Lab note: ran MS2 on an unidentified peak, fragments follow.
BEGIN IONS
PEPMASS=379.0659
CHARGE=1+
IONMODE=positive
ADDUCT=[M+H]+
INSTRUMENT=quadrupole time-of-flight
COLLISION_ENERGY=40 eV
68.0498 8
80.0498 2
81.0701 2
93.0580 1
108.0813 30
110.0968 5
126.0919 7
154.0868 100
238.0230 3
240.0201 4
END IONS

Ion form [M+H]+; neutral M computed as 379.0659 - 1.0073 = 378.0586.
Allowing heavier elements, C17H19BrN2O3 fits at +1.9 ppm (RDBE 9).
Given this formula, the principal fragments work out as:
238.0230 C11H13BrN+, loss of C6H7NO3
154.0868 C8H12NO2+, loss of C9H8BrNO
126.0919 C7H12NO+, loss of C10H8BrNO2
110.0968 C7H12N+, loss of C10H8BrNO3
108.0813 C7H10N+, loss of C10H10BrNO3
68.0498 C4H6N+, loss of C13H14BrNO3
The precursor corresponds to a C17H19BrN2O3 species with structure O=C(O)C1CCC(C(=O)N2CCc3ccc(Br)cc32)N1C1CC1.
